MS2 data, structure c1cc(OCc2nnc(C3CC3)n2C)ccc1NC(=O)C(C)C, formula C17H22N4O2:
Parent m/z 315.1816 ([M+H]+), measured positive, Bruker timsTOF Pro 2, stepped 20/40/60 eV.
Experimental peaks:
(315.1825; 100) (C17H23N4O2+)
(136.0875; 96) (C7H10N3+)
(137.0951; 77)
(122.0717; 75) (C6H8N3+)
(81.0448; 20) (C4H5N2+)
(96.0683; 8)
(297.1713; 7) (C17H21N4O+)
(95.0605; 6)
(82.0653; 5) (C5H8N+)
(68.0497; 5) (C4H6N+)
(245.1403; 5) (C13H17N4O+)
(97.0634; 4)
(255.1246; 4) (C14H15N4O+)
(111.0791; 4)
(110.0716; 4) (C5H8N3+)
(78.0339; 3) (C5H4N+)
(124.0875; 3) (C6H10N3+)
(228.1142; 3) (C13H14N3O+)
(96.0562; 2) (C4H6N3+)
(229.1214; 2)
CCS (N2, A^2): 173.6
